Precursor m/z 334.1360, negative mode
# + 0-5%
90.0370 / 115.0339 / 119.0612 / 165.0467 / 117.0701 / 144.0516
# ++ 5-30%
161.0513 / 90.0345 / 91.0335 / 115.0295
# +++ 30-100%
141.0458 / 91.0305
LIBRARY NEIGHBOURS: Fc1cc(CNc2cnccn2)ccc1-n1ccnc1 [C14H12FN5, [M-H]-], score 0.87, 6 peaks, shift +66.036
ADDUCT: [M-H]-
NEUTRAL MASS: 335.1434
CANDIDATE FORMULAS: C20H18FN3O (-0.3 ppm), C9H23F2N5O4S (-1.8 ppm), C23H17N3 (+3.1 ppm), C13H15F2N9 (+4.3 ppm); 45 CHNOPSFCl formulas within 10 ppm
FORMULA: C20H18FN3O
PRECURSOR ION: C20H17FN3O-
FRAGMENTS: 161.0513 C9H6FN2-; 141.0458 C9H5N2-
RDBE: 13
SMILES: O=C(NCc1ccc(-n2ccnc2)c(F)c1)C1CC1c1ccccc1
INSTRUMENT: Bruker timsTOF Pro 2
COLLISION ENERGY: 60 eV
CCS: 191.1
